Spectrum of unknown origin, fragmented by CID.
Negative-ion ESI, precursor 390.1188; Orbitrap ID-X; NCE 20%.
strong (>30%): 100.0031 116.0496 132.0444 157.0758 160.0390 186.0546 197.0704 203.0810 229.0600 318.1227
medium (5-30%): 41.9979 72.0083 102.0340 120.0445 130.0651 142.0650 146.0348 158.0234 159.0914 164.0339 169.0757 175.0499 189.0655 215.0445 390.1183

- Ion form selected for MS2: [M-H]-
- Identify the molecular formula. C20H17N5O4
- Tentative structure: O=C(Cn1nnc2ccccc2c1=O)NC(Cc1c[nH]c2ccccc12)C(=O)O
